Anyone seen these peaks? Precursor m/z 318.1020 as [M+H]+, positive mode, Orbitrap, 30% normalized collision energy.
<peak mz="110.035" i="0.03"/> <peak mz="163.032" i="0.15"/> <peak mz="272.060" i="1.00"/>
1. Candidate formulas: C14H15N5O2S (+0.2 ppm), C13H17ClFN3O3 (+1.5 ppm), C11H22ClFNO4P (-3.7 ppm), C12H22Cl2FNO3 (-4.3 ppm); 28 CHNOPSFCl formulas within 5 ppm
2. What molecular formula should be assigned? C14H15N5O2S
3. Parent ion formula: C14H16N5O2S+
4. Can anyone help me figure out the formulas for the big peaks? 272.060 C12H10N5OS+, 163.032 C8H7N2S+
5. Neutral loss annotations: C2H6O (ethanol) to 272.060
6. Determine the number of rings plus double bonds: 10
7. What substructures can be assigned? ester; thiophene; pyrazole; pyrimidine
8. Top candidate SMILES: n1(-c2ncnc3sc(C)c(C)c23)ncc(C(=O)OCC)c1N
